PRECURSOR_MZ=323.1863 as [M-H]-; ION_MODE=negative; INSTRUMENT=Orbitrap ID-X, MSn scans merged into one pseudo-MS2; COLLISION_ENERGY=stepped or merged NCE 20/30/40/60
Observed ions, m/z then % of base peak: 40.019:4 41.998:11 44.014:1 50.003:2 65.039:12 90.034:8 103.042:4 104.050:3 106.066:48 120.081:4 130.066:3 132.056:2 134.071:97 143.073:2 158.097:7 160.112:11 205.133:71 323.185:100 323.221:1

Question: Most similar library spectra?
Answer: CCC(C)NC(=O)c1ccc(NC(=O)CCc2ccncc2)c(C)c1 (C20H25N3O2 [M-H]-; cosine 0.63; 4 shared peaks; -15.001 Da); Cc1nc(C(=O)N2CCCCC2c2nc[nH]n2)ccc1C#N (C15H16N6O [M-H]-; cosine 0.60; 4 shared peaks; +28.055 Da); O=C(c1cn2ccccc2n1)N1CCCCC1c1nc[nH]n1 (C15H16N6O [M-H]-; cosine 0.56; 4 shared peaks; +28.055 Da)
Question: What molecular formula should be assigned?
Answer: C19H24N4O
Question: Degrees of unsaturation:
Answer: 10
Question: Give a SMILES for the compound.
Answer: CCC(Nc1ccc(C)cc1C)C(=O)NN=Cc1cccc(C)n1
